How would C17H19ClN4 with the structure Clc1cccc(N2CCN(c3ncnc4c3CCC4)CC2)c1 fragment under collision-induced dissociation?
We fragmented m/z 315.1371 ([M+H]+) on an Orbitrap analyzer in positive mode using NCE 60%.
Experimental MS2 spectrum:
162.1026 100 C9H12N3+
121.0760 66 C7H9N2+
135.0916 41
315.1371 33 C17H20ClN4+
107.0603 11 C6H7N2+
148.0869 8 C8H10N3+
134.0839 7 C8H10N2+
146.0713 7 C8H8N3+
